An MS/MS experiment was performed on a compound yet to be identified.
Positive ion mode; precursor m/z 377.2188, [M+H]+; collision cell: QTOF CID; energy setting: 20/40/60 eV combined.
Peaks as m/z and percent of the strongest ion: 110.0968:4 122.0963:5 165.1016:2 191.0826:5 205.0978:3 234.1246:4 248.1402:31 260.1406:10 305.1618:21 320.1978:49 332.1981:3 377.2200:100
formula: C19H28N4O4
smiles: o1c(C(=O)N2CCOCC2(C)C)cnc1C1CCN(C2CCNC2=O)CC1
